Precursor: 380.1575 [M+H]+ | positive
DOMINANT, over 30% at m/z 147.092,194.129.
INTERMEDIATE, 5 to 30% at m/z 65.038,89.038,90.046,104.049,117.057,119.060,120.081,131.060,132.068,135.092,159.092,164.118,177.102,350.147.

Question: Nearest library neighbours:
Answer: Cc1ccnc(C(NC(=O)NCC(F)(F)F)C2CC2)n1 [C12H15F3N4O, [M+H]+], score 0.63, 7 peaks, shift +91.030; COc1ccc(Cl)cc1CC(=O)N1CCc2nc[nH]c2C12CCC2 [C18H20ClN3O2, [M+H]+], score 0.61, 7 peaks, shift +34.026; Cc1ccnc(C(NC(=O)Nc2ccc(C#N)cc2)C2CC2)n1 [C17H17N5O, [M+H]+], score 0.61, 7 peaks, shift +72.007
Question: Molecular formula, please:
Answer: C19H20F3N3O2
Question: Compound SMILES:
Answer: O=C(Cc1ccc(C(F)(F)F)cc1)N1CCc2[nH]cnc2C12CCOCC2
Question: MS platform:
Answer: Orbitrap ID-X, MSn scans merged into one pseudo-MS2
Question: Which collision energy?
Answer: merged NCE 20/30/40/60
